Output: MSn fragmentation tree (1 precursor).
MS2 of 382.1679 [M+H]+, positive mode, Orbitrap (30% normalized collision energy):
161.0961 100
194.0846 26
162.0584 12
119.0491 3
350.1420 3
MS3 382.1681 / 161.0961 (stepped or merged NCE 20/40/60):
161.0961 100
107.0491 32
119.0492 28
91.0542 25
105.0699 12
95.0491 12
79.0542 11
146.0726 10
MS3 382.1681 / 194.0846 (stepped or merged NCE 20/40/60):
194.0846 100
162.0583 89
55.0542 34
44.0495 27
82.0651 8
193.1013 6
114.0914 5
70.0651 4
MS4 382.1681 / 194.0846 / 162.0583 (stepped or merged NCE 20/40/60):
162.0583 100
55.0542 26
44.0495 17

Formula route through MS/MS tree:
C19H28NO5S+, minus C8H15NO4S gives C11H13O+
C19H28NO5S+, minus C12H12O2 gives C7H16NO3S+, minus CH4O gives C6H12NO2S+
FORMULA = C19H27NO5S
SMILES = COCCN(C(=O)C1CC(C)(C)Oc2ccccc21)C1CCS(=O)(=O)C1
